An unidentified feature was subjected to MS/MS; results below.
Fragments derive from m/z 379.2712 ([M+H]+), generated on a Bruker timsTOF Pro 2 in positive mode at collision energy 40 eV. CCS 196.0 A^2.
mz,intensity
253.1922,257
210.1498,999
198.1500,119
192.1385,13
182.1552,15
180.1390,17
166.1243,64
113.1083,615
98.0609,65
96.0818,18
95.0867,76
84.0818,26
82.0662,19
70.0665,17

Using [M+H]+, the arithmetic 379.2712 - 1.0073 gives 378.2639 Da for M.
My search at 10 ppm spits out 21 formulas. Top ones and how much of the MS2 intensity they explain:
C13H34N10OS +0.4 ppm, 99%
C17H35FN4O4 -0.8 ppm, 99%
C20H34N4O3 +2.2 ppm, 100%
C14H35N8O2P +4.9 ppm, 99%
Formula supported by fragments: C20H34N4O3, +2.2 ppm, RDBE 6.
Assigned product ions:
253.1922 C14H25N2O2+, loss of C6H10N2O
210.1498 C12H20NO2+, loss of C8H15N3O
198.1500 C11H20NO2+, loss of C9H15N3O
166.1243 C10H16NO+, loss of C10H19N3O2
113.1083 C6H13N2+, loss of C14H22N2O3
98.0609 C5H8NO+, loss of C15H27N3O2
95.0867 C7H11+, loss of C13H24N4O3
Confirmed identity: 1-{4-[(5-tert-butyl-1,2,4-oxadiazol-3-yl)methyl]-1,4-diazepan-1-yl}-2-cyclohexyl-2-hydroxyethan-1-one, C20H34N4O3, CC(C)(C)c1nc(CN2CCCN(C(=O)C(O)C3CCCCC3)CC2)no1
